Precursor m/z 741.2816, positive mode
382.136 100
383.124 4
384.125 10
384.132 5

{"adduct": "[2M+Na]+", "formula": "C19H22FN3OS", "instrument": "Bruker timsTOF Pro 2", "collision_energy": "40 eV", "ccs": "259.5"}
